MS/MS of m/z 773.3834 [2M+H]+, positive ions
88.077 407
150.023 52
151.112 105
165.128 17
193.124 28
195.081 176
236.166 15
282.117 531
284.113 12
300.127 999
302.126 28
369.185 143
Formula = C18H30N2O5S
Fragments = 300.127 C14H22NO4S+; 282.117 C14H20NO3S+; 88.077 C4H10NO+
Groups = amide; alcohol; sulfonamide; morpholine
Smiles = O=C(CC12CC3CC(CC(O)(C3)C1)C2)NCCS(=O)(=O)N1CCOCC1
Instrument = Bruker timsTOF Pro 2
Collision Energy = 60 eV
Ccs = 272.4
